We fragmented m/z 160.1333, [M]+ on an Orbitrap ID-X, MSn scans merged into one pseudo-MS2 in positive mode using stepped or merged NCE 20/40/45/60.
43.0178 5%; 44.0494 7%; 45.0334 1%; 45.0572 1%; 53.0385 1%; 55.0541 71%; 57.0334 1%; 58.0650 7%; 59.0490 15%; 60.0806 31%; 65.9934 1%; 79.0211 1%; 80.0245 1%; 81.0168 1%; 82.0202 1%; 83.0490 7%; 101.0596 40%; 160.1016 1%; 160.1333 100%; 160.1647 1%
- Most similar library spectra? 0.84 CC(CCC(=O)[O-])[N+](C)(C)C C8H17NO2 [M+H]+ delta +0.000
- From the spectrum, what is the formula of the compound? C8H18NO2+
- Which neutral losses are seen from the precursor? C3H9N (trimethylamine) to 101.0596
- Do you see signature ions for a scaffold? 60.0806 = protonated trimethylamine; 58.0650 = dimethyliminium
- Which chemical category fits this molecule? Fatty Acyls
- Which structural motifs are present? carboxylic acid; quaternary ammonium
- 2D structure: C[N+](C)(C)CCCCC(=O)O
- Identified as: delta-Valerobetaine
